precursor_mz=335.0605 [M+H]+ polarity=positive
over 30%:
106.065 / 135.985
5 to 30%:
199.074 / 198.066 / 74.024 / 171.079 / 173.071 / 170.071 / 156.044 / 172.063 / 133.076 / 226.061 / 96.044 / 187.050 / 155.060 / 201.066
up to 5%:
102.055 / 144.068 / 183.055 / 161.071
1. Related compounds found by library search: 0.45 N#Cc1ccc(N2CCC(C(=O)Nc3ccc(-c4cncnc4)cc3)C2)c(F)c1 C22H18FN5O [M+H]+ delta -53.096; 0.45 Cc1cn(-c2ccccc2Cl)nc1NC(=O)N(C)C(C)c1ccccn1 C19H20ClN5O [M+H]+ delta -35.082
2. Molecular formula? C17H10N4O2S
3. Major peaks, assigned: 226.061 C12H8N3O2+; 199.074 C11H9N3O+; 198.066 C11H8N3O+; 183.055 C11H7N2O+; 171.079 C10H9N3+; 170.071 C10H8N3+; 155.060 C10H7N2+; 135.985 C6H2NOS+
4. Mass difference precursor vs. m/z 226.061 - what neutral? C5H3NS
5. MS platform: Orbitrap ID-X
6. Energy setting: NCE 60
